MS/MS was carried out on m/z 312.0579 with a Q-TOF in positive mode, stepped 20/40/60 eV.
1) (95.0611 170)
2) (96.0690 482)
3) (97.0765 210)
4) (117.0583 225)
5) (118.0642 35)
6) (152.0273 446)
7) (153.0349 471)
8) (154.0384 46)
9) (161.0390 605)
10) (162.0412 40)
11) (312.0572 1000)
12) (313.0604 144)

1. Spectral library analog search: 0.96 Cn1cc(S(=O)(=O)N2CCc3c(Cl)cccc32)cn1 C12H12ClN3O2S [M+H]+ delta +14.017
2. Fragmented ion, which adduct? [M+H]+
3. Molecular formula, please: C13H14ClN3O2S
4. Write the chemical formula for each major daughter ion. 152.0273 C6H6N3S+, 117.0583 C8H7N+, 96.0690 C5H8N2+
5. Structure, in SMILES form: Cc1n[nH]c(C)c1S(=O)(=O)N1CCc2cc(Cl)ccc21
